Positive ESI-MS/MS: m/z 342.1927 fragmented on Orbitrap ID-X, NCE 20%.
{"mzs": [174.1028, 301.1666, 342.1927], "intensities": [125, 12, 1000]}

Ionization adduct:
[M+H]+
Which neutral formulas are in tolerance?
C18H23N5O2 (+0.7 ppm), C12H29Cl2N7 (-2.1 ppm), C10H27N7O4S (+2.6 ppm), C13H23F4N5O (+4.5 ppm); 16 CHNOPSFCl formulas within 5 ppm
Formula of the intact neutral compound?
C18H23N5O2
Can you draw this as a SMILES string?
Cc1noc(C)c1CC(=O)N(C)C1CN(c2cc3c(nn2)CCC3)C1
